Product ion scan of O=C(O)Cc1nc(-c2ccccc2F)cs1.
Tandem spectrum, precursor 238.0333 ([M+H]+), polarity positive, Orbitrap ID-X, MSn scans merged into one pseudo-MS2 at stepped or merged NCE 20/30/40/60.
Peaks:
m/z: 238.033; 192.028; 152.009; 132.003; 108.037; 107.029; 105.987; 92.979; 88.031; 81.987; 68.979
rel_int: 19; 54; 100; 10; 13; 17; 2; 8; 3; 2; 4
